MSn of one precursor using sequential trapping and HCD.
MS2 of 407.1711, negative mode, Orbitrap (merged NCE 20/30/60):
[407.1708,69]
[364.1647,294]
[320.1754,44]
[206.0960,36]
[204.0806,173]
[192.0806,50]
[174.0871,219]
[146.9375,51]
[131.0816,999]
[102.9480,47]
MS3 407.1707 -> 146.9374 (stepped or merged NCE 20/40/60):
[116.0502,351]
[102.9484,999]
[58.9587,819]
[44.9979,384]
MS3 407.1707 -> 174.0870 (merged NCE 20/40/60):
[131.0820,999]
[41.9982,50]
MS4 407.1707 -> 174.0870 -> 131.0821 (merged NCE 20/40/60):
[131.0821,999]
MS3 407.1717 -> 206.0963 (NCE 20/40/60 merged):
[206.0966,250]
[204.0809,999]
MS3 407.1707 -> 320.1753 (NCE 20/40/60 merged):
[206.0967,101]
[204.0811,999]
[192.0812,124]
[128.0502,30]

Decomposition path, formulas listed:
C22H23N4O4- -(C7H11N3O4)-> C15H12N-
C22H23N4O4- -(C2HNO3)-> C20H22N3O-
- Which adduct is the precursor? [M-H]-
- Which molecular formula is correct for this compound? C22H24N4O4
- Chemical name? EiM08-07336
- Proposed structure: NC(=O)NCCCC(NC(=O)Cn1c(-c2ccccc2)cc2ccccc21)C(=O)O
